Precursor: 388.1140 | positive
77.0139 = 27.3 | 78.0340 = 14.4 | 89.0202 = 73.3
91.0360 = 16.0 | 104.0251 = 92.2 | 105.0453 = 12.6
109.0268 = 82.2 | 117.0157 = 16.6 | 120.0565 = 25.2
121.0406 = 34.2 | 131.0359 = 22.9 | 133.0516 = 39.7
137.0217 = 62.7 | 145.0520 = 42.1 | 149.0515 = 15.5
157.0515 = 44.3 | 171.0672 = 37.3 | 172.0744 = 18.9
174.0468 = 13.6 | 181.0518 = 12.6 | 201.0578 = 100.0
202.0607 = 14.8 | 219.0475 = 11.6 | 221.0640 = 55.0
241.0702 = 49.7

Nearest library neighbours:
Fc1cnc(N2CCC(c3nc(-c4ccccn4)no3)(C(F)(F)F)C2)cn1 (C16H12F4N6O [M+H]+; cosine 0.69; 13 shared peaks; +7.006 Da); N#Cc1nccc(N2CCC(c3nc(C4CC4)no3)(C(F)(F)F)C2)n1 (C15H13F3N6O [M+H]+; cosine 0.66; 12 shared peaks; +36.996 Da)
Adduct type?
[M+H]+
Formula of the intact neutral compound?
C17H12F3N7O
Give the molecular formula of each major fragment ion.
241.0702 C10H8F3N4+, 109.0268 C4H4F3+, 91.0360 C4H5F2+, 89.0202 C4H3F2+, 77.0139 C4HN2+
Name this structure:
4-{3-[3-(pyridin-3-yl)-1,2,4-oxadiazol-5-yl]-3-(trifluoromethyl)pyrrolidin-1-yl}pyrimidine-2-carbonitrile
What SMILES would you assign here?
N#Cc1nccc(N2CCC(c3nc(-c4cccnc4)no3)(C(F)(F)F)C2)n1
Instrument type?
Bruker timsTOF Pro 2
Energy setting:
60 eV
Collision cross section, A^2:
178.2
